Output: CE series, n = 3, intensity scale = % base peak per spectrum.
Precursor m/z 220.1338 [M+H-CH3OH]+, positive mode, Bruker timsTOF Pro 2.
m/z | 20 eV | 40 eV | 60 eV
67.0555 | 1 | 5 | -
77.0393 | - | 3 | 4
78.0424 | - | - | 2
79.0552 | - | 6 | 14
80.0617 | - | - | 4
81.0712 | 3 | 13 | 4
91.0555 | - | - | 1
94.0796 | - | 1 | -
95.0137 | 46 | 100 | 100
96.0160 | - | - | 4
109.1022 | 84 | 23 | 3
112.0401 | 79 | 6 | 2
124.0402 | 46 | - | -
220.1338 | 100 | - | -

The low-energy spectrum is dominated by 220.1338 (C13H18NO2+), the high-energy spectrum by 95.0137 (C5H3O2+).
- For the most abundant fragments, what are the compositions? 124.0402 C6H6NO2+; 112.0401 C5H6NO2+; 109.1022 C8H13+; 95.0137 C5H3O2+; 81.0712 C6H9+; 79.0552 C6H7+
- Anyone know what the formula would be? C14H21NO3
- SMILES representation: COC1(CNC(=O)c2ccco2)CCC(C)CC1
